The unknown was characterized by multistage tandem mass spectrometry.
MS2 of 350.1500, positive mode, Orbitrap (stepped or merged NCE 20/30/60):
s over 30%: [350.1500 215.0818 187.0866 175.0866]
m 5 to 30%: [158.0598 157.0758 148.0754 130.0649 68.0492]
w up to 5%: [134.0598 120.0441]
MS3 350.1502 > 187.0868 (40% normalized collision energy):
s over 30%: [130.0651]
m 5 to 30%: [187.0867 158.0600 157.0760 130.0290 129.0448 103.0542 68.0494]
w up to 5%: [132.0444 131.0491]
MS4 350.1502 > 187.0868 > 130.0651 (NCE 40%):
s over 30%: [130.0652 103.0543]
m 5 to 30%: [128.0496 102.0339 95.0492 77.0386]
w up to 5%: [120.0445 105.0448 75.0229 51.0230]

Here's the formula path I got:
C20H20N3O3+ -(C9H9NO2)-> C11H11N2O+ -(C2H3NO)-> C9H8N+
What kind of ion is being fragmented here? [M+H]+
What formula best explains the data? C20H19N3O3
Any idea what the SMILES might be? c1(OCC(=O)Nc2cccc(C(C)=O)c2)nc(CC)nc2ccccc12
